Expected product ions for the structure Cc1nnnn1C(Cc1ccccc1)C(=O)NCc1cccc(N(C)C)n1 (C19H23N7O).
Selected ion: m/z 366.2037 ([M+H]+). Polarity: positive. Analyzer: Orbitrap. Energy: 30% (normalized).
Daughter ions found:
94.0650 [12] 95.0729 [10] 106.0650 [36] 120.0807 [6]
135.0916 [100] 136.0994 [73] 137.1073 [5] 150.1025 [4]
152.1182 [4] 153.1022 [41] 159.0916 [4] 160.0995 [3]
162.1026 [6] 178.0976 [4] 187.0866 [4] 191.1292 [11]
247.1429 [8] 254.1652 [4] 323.1866 [8] 338.1978 [3]
